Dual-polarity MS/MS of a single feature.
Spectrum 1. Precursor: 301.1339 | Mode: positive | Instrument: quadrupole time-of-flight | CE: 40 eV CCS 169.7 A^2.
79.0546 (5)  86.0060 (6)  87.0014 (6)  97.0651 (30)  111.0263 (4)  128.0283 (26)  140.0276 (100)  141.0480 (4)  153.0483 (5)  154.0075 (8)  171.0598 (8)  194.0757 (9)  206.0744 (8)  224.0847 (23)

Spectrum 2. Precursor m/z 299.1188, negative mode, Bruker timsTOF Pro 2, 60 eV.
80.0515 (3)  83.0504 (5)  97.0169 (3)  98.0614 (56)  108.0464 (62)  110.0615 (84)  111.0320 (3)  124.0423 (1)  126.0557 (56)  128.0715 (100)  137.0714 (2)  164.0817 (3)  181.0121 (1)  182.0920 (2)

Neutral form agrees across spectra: 300.1266 from 301.1339 as [M+H]+, 300.1261 from 299.1188 as [M-H]-.
Formula: C12H20N4O3S
Give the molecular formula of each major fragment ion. from the [M+H]+ precursor, 224.0847 C10H14N3OS+; 194.0757 C9H12N3S+; 140.0276 C5H6N3S+; 128.0283 C4H6N3S+; 97.0651 C6H9O+
Resolved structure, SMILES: C1(CNc2nc(C(C)OC)ns2)(C(N)=O)CCOCC1
